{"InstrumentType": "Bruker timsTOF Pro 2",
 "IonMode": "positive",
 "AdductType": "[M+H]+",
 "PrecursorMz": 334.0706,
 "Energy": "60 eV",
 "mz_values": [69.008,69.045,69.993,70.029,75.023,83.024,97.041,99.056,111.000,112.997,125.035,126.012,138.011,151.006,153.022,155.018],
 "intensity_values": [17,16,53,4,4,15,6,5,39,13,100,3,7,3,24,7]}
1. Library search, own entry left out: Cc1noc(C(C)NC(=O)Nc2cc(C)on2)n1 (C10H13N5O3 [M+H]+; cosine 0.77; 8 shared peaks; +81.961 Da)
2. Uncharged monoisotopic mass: 333.0629
3. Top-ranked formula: C14H12ClN5O3
4. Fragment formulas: 153.022 C7H6ClN2+, 125.035 C5H5N2O2+, 111.000 C6H4Cl+, 99.056 C4H7N2O+, 97.041 C4H5N2O+, 83.024 C3H3N2O+, 69.045 C3H5N2+, 69.008 C2HN2O+
5. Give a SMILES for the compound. Cc1cc(NC(=O)NCc2nc(-c3ccc(Cl)cc3)no2)no1
